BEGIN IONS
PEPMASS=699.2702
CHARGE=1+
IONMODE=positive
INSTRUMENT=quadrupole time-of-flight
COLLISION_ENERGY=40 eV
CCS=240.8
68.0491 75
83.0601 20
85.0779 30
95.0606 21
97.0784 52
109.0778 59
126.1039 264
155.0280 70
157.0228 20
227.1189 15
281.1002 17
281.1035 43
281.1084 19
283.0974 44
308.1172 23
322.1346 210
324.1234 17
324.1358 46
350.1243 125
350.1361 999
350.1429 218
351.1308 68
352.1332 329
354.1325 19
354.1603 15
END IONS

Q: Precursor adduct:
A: [2M+H]+
Q: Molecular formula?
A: C16H20ClN5O2
Q: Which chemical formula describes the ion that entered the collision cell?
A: C32H41Cl2N10O4+
Q: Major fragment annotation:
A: 281.1035 C15H13N4O2+, 109.0778 C6H9N2+, 68.0491 C4H6N+
Q: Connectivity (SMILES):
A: n1ccn(C2CN(C(=O)CCc3ccc(OC)c(Cl)c3)CC2N)n1
